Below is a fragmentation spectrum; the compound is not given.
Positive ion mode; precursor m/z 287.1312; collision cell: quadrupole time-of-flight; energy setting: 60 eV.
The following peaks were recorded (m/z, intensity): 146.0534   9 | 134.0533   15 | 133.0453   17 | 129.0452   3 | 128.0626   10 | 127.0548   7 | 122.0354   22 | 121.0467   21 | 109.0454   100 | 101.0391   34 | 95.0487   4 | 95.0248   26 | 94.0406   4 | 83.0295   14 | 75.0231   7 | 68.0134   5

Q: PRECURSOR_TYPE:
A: [M+H]+
Q: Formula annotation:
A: C15H15FN4O
Q: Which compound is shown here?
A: 4-amino-N-{[1-(3-fluorophenyl)cyclopropyl]methyl}pyrimidine-5-carboxamide
Q: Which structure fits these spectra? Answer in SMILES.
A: Nc1ncncc1C(=O)NCC1(c2cccc(F)c2)CC1
